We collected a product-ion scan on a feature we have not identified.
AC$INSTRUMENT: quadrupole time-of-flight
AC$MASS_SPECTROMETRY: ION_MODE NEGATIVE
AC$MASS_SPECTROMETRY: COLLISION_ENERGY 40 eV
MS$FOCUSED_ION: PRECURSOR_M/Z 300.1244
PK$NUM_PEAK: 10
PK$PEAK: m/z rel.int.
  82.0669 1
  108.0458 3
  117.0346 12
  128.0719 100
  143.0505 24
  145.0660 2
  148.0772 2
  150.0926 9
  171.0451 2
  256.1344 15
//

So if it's [M-H]-, the molecule itself is 300.1244 + 1.0073 = 301.1317 Da.
Q: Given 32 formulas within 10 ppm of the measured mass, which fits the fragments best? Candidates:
C8H21FN5O4P +0.5 ppm, 91%
C17H19NO4 +0.9 ppm, 99%
C10H19N7O2S -1.4 ppm, 98%
Fragments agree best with C17H19NO4, which has 9 rings plus double bonds and a +0.9 ppm error.
How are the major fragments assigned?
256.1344 C16H18NO2-, loss of carbon dioxide (CO2)
150.0926 C9H12NO-, loss of C8H6O3
143.0505 C10H7O-, loss of C7H11NO3
128.0719 C6H10NO2-, loss of C11H8O2
117.0346 C8H5O-, loss of C9H13NO3
What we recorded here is 1-[3-(1-benzofuran-2-yl)propanoyl]piperidine-2-carboxylic acid, with formula C17H19NO4 and SMILES C(CC(=O)N1CCCCC1C(=O)O)c1cc2ccccc2o1.
